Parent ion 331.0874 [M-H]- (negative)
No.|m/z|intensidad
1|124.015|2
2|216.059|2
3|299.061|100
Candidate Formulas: C15H16N4O3S (+1.1 ppm), C17H17ClN2O3 (+5.7 ppm), C11H16N4O8 (-6.4 ppm), C15H21FO3S2 (+9.2 ppm), C18H18FO3P (-9.3 ppm); 80 CHNOPSFCl formulas within 10 ppm
Formula: C15H16N4O3S
Smiles: COC(=O)NCC(=O)Nc1nnc(C2(c3ccccc3)CC2)s1
Instrument: Bruker timsTOF Pro 2
Collision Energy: 20 eV
Ccs: 186.6
